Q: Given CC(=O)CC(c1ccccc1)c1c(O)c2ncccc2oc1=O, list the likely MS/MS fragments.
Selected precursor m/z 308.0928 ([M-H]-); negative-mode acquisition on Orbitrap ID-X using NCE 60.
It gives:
mz 57.0340 abund 353 (C3H5O-)
mz 83.0133 abund 113
mz 94.0293 abund 61
mz 118.0293 abund 999 (C7H4NO-)
mz 162.0189 abund 500 (C8H4NO3-)
mz 207.0681 abund 86
mz 224.0710 abund 49 (C14H10NO2-)
mz 251.0580 abund 240 (C15H9NO3-)
